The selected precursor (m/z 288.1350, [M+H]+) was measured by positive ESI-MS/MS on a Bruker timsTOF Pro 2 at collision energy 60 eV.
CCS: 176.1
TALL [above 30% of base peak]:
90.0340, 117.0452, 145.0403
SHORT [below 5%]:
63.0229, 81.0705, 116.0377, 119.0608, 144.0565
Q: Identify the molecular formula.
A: C15H17N3O3
Q: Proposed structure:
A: C1CC(C(=O)O)CCC1NC(=O)c1cc2cccnc2[nH]1
Q: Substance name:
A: 4-{1H-pyrrolo[2,3-b]pyridine-2-amido}cyclohexane-1-carboxylic acid
